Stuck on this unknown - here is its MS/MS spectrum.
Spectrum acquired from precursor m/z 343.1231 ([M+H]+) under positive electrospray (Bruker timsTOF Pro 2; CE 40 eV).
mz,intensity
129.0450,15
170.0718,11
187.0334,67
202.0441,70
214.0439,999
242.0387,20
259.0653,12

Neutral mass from [M+H]+: 343.1231 - 1.0073 = 342.1158 Da.
79 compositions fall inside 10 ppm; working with C17H18N4O2S (+2.3 ppm; RDBE 11).
Taking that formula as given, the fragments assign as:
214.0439 C11H8N3S+, loss of C6H11NO2
202.0441 C10H8N3S+, loss of C7H11NO2
Interpreted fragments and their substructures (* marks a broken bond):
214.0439 *Cn1c(-c2cscn2)nc2ccccc21
202.0441 *n1c(-c2cscn2)nc2ccccc21
The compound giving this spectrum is N-{[1-(hydroxymethyl)cyclopropyl]methyl}-2-[2-(1,3-thiazol-4-yl)-1H-1,3-benzodiazol-1-yl]acetamide, C17H18N4O2S, SMILES O=C(Cn1c(-c2cscn2)nc2ccccc21)NCC1(CO)CC1.
